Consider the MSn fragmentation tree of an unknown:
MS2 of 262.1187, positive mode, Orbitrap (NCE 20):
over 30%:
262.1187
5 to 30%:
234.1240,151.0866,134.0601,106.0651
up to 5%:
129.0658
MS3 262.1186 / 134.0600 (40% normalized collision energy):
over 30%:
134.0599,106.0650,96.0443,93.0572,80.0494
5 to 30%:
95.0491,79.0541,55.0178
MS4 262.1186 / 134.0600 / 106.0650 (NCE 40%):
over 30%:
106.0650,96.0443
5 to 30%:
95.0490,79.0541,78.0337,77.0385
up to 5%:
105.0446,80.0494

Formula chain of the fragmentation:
C13H16N3O3+, minus C5H8N2O2 gives C8H8NO+, minus CO gives C7H8N+
adduct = [M+H]+
formula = C13H15N3O3
smiles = O=C1CCC(NC(=O)CCc2cccnc2)C(=O)N1
